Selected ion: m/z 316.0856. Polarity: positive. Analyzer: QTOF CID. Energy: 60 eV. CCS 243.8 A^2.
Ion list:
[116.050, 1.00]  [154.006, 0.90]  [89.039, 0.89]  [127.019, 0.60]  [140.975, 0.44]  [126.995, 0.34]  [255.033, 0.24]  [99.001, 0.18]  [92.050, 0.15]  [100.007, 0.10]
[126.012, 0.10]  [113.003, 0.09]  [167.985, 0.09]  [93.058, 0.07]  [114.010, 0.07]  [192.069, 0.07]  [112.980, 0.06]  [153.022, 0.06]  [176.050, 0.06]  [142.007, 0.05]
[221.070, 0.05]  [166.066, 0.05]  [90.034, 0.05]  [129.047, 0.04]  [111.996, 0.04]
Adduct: [M+H]+
Formula: C16H14ClN3O2
Smiles: COc1c(NCc2cccc(C#N)c2)cc(Cl)cc1C(N)=O
